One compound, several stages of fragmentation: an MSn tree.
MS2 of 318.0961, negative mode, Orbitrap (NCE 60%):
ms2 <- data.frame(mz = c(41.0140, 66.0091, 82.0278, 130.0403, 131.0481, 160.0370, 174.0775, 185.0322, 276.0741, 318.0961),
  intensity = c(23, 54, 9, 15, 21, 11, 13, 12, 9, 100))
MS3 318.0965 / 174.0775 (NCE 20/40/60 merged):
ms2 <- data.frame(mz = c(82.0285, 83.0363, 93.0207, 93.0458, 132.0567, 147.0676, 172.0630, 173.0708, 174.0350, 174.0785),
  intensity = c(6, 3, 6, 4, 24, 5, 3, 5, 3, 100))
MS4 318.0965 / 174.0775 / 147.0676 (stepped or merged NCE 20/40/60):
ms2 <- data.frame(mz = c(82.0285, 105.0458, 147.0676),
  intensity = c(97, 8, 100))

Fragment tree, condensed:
C15H11F3N5-, minus C7H3F3 gives C8H8N5-, minus CHN gives C7H7N4-
1. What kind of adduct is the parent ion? [M-H]-
2. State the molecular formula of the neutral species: C15H12F3N5
3. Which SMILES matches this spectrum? FC(F)(F)c1cccc(Nc2c3c(nc4ncnn24)CCC3)c1
